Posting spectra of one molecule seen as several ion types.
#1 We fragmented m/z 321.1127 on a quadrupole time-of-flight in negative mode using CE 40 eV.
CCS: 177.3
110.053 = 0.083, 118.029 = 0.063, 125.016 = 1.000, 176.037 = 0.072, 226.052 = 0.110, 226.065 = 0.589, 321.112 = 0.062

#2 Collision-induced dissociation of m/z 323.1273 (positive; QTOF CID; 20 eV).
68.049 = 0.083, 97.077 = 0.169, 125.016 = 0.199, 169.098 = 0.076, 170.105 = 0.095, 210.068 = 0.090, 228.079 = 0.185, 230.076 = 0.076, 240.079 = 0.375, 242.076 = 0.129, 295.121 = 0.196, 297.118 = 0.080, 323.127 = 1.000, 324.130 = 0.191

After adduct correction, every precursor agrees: 322.1200 from 321.1127 as [M-H]-, 322.1200 from 323.1273 as [M+H]+.
{"formula": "C15H19ClN4O2", "fragments": "from the [M+H]+ precursor, 240.079 C12H15ClNO2+, 228.079 C11H15ClNO2+, 210.068 C11H13ClNO+, 125.016 C7H6Cl+, 68.049 C4H6N+", "smiles": "Cn1cc(CN(CCCC(=O)O)Cc2ccccc2Cl)nn1"}
